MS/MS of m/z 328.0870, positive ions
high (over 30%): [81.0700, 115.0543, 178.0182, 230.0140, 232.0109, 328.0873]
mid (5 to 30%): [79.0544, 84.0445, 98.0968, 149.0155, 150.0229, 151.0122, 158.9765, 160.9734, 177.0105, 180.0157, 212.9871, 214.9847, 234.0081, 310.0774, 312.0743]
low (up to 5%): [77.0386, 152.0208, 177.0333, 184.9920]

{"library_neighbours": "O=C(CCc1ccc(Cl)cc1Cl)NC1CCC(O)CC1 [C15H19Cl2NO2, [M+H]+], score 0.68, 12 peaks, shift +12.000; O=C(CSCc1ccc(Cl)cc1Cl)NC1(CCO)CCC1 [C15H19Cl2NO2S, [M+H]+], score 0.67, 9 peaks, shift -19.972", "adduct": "[M+H]+", "formula": "C16H19Cl2NO2", "precursor_ion": "C16H20Cl2NO2+", "fragments": "230.0140 C10H10Cl2NO+; 158.9765 C7H5Cl2+; 115.0543 C9H7+; 81.0700 C6H9+; 79.0544 C6H7+", "smiles": "N(C(=O)C1CC1c1ccc(Cl)cc1Cl)C1CCC(O)CC1", "instrument": "Bruker timsTOF Pro 2", "collision_energy": "stepped 20/40/60 eV", "ccs": "179.2"}
